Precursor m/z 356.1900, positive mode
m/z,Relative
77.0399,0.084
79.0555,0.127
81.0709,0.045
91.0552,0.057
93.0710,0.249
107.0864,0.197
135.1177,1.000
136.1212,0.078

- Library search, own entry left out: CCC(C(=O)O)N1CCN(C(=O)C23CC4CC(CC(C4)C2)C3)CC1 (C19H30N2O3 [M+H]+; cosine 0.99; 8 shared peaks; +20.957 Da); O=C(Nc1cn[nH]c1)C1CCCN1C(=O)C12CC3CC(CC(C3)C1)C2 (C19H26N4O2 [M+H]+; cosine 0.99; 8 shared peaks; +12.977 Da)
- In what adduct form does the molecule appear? [M+H]+
- Which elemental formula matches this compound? C18H29NO4S
- Predicted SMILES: CC1OCCC1S(=O)(=O)C(C)C(=O)NC12CC3CC(CC(C3)C1)C2
- Instrument: Bruker timsTOF Pro 2
- CE: 60 eV
- CCS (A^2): 183.6
